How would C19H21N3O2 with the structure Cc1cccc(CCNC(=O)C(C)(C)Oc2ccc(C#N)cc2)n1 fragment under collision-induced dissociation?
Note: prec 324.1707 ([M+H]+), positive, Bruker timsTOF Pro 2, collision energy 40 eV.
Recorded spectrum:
M/Z = 206.141; 205.134; 177.139; 163.087; 160.077; 135.092; 120.081; 120.045; 119.074; 107.074
int = 3; 2; 4; 2; 2; 12; 100; 3; 7; 5
